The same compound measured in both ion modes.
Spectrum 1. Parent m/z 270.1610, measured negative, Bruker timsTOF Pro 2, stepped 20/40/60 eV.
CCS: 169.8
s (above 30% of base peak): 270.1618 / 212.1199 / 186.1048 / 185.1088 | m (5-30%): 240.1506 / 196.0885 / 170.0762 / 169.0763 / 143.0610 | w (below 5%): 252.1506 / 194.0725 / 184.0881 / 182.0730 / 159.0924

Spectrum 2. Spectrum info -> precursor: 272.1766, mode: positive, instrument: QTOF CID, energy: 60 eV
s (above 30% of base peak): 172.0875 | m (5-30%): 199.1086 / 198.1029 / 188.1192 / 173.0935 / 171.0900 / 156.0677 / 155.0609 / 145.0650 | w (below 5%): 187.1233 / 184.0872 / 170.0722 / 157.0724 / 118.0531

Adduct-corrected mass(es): 271.1683 from 270.1610 as [M-H]-; 271.1693 from 272.1766 as [M+H]+.
- Composition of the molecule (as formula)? C16H21N3O
- What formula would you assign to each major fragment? from the [M-H]- precursor, 212.1199 C13H14N3-; 196.0885 C12H10N3-; 186.1048 C11H12N3-; 185.1088 C12H13N2-; 169.0763 C11H9N2-
- Structure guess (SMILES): CC(C)c1ccc2ncnc(NC3CC(CO)C3)c2c1
- Identify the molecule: (3-{[6-(propan-2-yl)quinazolin-4-yl]amino}cyclobutyl)methanol
